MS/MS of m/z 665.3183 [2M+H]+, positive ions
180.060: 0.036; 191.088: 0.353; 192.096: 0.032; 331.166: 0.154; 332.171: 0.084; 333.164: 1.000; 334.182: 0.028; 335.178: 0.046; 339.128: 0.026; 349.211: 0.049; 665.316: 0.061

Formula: C18H24N2O2S
Precursor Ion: C36H49N4O4S2+
Fragments: 191.088 C12H15S+
Rdbe: 8
Smiles: Cc1ccc(SC2(C(=O)NC3CCC(=O)NC3)CCCC2)cc1
Instrument: Bruker timsTOF Pro 2
Collision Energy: 20/40/60 eV combined
Ccs: 240.0
